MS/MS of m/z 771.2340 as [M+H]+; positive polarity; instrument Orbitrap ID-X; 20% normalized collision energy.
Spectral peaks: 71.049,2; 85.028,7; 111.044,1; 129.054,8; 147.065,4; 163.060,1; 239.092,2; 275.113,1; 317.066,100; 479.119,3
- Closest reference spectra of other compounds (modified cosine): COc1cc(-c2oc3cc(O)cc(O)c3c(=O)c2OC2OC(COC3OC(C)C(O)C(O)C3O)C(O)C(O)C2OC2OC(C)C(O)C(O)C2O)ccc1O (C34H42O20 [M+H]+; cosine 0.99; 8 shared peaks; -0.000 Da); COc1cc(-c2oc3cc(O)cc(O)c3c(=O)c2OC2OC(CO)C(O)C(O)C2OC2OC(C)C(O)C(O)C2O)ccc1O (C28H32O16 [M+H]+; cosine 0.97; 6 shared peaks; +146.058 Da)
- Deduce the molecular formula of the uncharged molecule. C34H42O20
- Fragment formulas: 317.066 C16H13O7+, 147.065 C6H11O4+, 129.054 C6H9O3+, 85.028 C4H5O2+
- Assigned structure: COc1c(O)cc2oc(-c3ccc(O)cc3)c(OC3OC(COC4OC(C)C(O)C(O)C4O)C(O)C(O)C3OC3OC(C)C(O)C(O)C3O)c(=O)c2c1O
